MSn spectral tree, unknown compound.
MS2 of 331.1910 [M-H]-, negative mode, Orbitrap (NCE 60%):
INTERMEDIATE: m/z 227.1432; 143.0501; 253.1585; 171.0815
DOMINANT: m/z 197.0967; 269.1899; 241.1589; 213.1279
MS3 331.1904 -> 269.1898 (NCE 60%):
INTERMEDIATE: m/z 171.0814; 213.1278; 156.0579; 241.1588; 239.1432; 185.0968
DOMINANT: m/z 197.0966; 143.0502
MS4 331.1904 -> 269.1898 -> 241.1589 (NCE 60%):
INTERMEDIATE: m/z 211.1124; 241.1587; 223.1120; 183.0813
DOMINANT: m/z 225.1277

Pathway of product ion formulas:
C20H27O4- -(CH2O3)-> C19H25O- -(C2H4)-> C17H21O-
Identify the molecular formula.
C20H28O4
Best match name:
sphaeropsidin C
Candidate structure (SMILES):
C=CC1(C)C=C2C(=O)CC3C(C)(C)CCCC3(C(=O)O)C2(O)CC1
What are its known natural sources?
Sphaeropsis sapinea, Diplodia quercivora, Diplodia corticola
